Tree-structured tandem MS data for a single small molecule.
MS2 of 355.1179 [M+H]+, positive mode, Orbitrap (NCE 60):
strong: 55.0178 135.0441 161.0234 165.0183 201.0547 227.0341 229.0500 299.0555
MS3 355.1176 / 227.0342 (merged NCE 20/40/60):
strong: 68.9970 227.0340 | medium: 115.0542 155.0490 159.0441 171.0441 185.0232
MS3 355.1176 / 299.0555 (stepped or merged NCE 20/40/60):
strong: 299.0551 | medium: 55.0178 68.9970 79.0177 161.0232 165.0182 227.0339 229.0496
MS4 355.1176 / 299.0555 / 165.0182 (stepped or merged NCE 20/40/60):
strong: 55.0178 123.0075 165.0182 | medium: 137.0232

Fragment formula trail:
C20H19O6+, minus C7H12O2 gives C13H7O4+
C20H19O6+, minus C4H8 gives C16H11O6+
What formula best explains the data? C20H18O6. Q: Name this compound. 2,3-Dehydrokievitone. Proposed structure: CC(C)=CCc1c(O)cc(O)c2c(=O)c(-c3ccc(O)cc3O)coc12. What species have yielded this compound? Phaseolus vulgaris, Lupinus luteus, Phaseolus lunatus, Glycyrrhiza inflata and others.
